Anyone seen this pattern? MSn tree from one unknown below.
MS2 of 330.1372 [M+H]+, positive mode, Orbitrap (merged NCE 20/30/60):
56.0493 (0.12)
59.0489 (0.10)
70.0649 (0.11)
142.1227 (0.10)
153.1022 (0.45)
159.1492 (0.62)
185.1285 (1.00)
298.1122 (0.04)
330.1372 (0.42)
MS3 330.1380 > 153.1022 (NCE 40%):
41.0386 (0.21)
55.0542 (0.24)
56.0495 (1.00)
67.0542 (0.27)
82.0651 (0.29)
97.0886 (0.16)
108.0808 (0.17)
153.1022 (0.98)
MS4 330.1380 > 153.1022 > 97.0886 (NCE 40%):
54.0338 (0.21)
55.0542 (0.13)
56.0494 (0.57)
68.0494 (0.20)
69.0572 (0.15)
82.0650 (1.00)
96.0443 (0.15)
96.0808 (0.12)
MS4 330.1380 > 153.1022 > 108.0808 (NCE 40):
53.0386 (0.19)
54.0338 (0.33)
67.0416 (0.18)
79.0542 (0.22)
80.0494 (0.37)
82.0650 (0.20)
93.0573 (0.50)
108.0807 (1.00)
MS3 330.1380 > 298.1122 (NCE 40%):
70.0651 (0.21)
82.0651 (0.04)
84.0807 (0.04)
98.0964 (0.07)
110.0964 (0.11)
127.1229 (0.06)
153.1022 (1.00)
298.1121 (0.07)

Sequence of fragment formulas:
C15H22ClFN3O2+ -(C7H9ClFNO)-> C8H13N2O+ -(C2H2NO)-> C6H11N+
C15H22ClFN3O2+ -(C7H9ClFNO)-> C8H13N2O+ -(CH3NO)-> C7H10N+
C15H22ClFN3O2+ -(CH4O)-> C14H18ClFN3O+
{"formula": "C15H21ClFN3O2", "smiles": "COCCN1CCC(CNC(=O)Nc2ccc(F)c(Cl)c2)C1"}
